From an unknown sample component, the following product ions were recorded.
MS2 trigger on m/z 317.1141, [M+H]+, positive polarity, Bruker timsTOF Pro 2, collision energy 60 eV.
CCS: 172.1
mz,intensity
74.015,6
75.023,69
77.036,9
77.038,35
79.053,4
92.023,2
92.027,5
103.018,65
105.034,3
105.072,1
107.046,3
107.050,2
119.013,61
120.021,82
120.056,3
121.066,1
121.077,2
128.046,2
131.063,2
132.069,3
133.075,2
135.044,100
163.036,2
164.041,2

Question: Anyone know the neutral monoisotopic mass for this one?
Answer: 316.1059
Question: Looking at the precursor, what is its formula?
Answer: C16H17N2O5+
Question: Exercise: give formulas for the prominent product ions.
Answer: 135.044 C8H7O2+; 120.021 C7H4O2+; 75.023 C6H3+
Question: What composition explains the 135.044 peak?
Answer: C8H7O2+
Question: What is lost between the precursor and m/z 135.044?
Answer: C8H10N2O3
Question: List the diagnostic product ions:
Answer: 105.034 = benzoyl; 77.038 = phenyl
Question: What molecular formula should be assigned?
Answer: C16H16N2O5
Question: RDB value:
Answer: 10
Question: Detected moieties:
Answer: ester; amide; imide; methoxy; benzene ring
Question: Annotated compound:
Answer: methyl 3-[cyclopropyl(2,5-dioxopyrrolidin-3-yl)carbamoyl]benzoate
Question: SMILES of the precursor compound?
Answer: COC(=O)c1cccc(C(=O)N(C2CC2)C2CC(=O)NC2=O)c1
